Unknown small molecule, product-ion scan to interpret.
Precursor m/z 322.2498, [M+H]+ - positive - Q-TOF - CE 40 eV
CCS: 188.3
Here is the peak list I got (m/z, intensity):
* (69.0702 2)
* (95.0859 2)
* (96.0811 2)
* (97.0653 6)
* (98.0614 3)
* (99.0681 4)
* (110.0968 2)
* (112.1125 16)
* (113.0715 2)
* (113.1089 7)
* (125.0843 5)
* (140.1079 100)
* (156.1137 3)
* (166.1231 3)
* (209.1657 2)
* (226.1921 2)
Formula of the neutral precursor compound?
C18H31N3O2
Which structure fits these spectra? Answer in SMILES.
CC(C(=O)NCCN1CCN(C(=O)C(C)C2CC2)CC1)C1CC1
Any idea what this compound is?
2-cyclopropyl-N-{2-[4-(2-cyclopropylpropanoyl)piperazin-1-yl]ethyl}propanamide
